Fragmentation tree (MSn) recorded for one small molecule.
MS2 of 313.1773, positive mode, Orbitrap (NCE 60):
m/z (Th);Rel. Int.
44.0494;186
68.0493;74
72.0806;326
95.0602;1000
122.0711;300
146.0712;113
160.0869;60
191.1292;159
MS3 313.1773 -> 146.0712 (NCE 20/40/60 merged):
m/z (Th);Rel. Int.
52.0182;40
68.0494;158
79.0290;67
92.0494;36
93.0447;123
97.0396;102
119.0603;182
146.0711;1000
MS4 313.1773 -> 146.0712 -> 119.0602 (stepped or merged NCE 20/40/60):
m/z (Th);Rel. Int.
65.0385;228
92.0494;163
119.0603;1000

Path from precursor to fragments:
C16H21N6O+ -(C8H13N3O)-> C8H8N3+ -(CHN)-> C7H7N2+
Q: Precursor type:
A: [M+H]+
Q: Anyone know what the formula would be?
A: C16H20N6O
Q: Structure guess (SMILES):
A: CC(C(=O)N1CC2CN(c3ncccn3)CC2C1)n1cccn1
